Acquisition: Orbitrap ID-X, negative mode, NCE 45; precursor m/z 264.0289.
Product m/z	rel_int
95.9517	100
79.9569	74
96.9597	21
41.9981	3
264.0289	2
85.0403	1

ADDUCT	[M-H]-
CANDIDATE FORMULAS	C7H12Cl2F3N3 (+0.5 ppm), C9H8N5O3P (-1.1 ppm), C7H11N3O6S (-2.6 ppm), C13H6F3NO2 (+4.2 ppm); 20 CHNOPSFCl formulas within 5 ppm
FORMULA	C7H11N3O6S
CLASS	Organic acids and derivatives > Carboxylic acids and derivatives > Amino acids, peptides, and analogues
SMILES	NC(=O)C1CCC2CN1C(=O)N2OS(=O)(=O)O
NAME	Avibactam
